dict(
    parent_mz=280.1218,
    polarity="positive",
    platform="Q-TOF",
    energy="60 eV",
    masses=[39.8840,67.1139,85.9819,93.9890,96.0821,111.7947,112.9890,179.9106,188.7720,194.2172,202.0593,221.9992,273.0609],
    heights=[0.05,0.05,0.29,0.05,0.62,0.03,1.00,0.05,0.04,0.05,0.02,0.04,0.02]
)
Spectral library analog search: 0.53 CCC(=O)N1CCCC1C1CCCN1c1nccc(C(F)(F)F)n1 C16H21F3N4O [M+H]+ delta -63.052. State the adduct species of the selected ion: [M+H-H2O]+. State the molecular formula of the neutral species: C14H20ClN3O2. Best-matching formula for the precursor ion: C14H19ClN3O+. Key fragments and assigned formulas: 112.9890 C4H2ClN2+; 96.0821 C6H10N+. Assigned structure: CC(C)CC1(CO)CCCN1C(=O)c1ncncc1Cl.
